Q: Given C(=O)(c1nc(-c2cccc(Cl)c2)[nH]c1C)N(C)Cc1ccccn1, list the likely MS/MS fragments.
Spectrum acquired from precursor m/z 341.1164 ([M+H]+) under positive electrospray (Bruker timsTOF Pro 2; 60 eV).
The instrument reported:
164.027 999
178.007 823
219.033 633 C11H8ClN2O+
92.050 457 C6H6N+
150.012 438
138.012 356
CCS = 179.1
